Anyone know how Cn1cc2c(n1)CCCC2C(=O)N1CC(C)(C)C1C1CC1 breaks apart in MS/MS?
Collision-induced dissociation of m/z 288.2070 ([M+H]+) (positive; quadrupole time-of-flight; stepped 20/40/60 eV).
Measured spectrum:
strong at m/z 135.092; 192.114; 288.208.
medium at m/z 108.068; 121.077.
weak at m/z 93.045; 94.066; 107.063; 108.081.
